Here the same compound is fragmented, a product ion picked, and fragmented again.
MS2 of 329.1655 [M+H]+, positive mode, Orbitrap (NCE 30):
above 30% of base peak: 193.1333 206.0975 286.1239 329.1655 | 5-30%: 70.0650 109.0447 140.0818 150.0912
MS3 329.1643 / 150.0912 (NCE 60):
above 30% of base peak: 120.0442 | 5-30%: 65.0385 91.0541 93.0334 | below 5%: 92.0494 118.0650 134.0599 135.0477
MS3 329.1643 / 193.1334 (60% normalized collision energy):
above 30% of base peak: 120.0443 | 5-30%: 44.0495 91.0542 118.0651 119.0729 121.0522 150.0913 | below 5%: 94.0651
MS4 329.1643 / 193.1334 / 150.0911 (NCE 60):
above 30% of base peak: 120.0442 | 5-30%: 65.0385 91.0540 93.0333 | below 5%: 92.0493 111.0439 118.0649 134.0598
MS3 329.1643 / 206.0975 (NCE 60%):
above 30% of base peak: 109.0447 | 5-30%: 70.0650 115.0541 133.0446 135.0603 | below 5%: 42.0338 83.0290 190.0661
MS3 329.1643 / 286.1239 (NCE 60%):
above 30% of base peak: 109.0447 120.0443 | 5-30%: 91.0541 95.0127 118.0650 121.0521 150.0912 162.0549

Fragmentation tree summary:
C19H22FN2O2+, minus C10H10FNO gives C9H12NO+
C19H22FN2O2+, minus C8H5FO gives C11H17N2O+, minus C2H5N gives C9H12NO+
C19H22FN2O2+, minus C7H9NO gives C12H13FNO+
C19H22FN2O2+, minus C2H5N gives C17H17FNO2+
Q: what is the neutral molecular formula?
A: C19H21FN2O2
Q: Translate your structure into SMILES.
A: COc1ccccc1N1CCN(C(=O)Cc2cccc(F)c2)CC1
